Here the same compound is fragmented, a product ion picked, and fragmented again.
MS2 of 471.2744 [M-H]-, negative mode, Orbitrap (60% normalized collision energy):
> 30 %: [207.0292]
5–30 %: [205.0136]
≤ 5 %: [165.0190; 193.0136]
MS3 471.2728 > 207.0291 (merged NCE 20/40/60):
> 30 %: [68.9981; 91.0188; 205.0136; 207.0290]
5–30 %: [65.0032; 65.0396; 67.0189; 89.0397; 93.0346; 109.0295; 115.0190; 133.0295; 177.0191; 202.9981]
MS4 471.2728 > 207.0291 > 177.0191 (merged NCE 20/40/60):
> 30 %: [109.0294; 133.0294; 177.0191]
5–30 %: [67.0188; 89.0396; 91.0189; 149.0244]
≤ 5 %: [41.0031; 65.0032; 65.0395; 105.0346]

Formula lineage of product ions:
C28H39O6- -(C18H32O)-> C10H7O5- -(CH2O)-> C9H5O4-
Deduce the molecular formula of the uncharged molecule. C28H40O6
Identify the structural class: Sesquiterpenoids
Q: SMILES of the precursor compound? CC(C)CC(c1c(O)c(C=O)c(O)c(C=O)c1O)C1(C)CCC2C1C1C(CCC2(C)O)C1(C)C
Reported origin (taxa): Eucalyptus globulus, Eucalyptus macrocarpa, Eucalyptus viminalis, Eucalyptus sideroxylon and 1 more
